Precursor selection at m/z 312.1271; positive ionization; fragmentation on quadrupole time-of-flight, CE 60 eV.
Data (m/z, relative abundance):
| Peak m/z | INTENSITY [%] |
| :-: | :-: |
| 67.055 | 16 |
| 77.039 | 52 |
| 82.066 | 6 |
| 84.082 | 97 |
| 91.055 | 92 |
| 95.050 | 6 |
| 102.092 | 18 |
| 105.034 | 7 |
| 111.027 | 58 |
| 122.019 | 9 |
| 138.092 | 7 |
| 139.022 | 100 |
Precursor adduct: [M+H]+. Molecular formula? C15H21NO4S. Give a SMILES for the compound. Cc1ccc(S(=O)(=O)CCC(=O)N2CCC(O)CC2)cc1.
